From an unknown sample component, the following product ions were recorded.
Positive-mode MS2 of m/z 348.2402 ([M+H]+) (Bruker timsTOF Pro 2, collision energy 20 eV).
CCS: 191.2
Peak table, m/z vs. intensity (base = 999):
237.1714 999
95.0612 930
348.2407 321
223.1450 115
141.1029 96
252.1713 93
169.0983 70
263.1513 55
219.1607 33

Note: [M+H]+ assumed; M = 348.2402 - 1.0073 = 347.2329 Da.
With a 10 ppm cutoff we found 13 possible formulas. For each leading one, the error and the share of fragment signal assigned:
C18H29N5O2 +2.3 ppm, 100%
C16H34N3O3P -2.5 ppm, 96%
C13H30ClN9 +4.8 ppm, 95%
C13H27F2N9 -8.1 ppm, 87%
C16H28F3N5 +9.3 ppm, 85%
The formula C18H29N5O2 best accounts for the observed fragments, at +2.3 ppm and RDBE 7.
Explained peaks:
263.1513 C13H19N4O2+, loss of C5H11N
252.1713 C13H22N3O2+, loss of C5H8N2
237.1714 C12H21N4O+, loss of C6H9NO
223.1450 C12H19N2O2+, loss of C6H11N3
169.0983 C8H13N2O2+, loss of C10H17N3
141.1029 C7H13N2O+, loss of C11H17N3O
95.0612 C5H7N2+, loss of C13H23N3O2
Assign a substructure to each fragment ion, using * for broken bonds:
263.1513 *C(=O)N1CCCC(C(=O)N(C)Cc2cnn(C)c2)C1
252.1713 *N(C)C(=O)C1CCCN(C(=O)NC2CCCC2)C1
237.1714 *N1CCCC(C(=O)N(C)Cc2cnn(C)c2)C1
223.1450 *C(=O)C1CCCN(C(=O)NC2CCCC2)C1
The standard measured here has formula C18H29N5O2 and structure CN(Cc1cnn(C)c1)C(=O)C1CCCN(C(=O)NC2CCCC2)C1.
